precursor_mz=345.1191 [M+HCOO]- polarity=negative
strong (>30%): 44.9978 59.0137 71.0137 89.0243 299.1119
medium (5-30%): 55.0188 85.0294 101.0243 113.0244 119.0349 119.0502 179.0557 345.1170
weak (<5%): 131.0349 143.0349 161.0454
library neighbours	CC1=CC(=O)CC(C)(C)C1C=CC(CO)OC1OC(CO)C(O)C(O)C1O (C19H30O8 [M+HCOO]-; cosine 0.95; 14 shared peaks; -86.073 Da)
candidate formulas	C14H20O7 (0.0 ppm), C10H17ClN8O (-1.6 ppm), C9H21ClN4O5 (+2.8 ppm), C15H24O2S2 (-2.9 ppm); 20 CHNOPSFCl formulas within 5 ppm
formula	C14H20O7
class	Organic oxygen compounds > Organooxygen compounds > Carbohydrates and carbohydrate conjugates
np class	Shikimates and Phenylpropanoids > Phenylethanoids (C6-C2)
name	Salidroside
smiles	OCC1OC(OCCc2ccc(O)cc2)C(O)C(O)C1O
reported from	Rhodiola rosea, Rhodiola sachalinensis, Rhodiola quadrifida and others
instrument	Orbitrap ID-X, MSn scans merged into one pseudo-MS2
collision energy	merged NCE 15/20/40/60
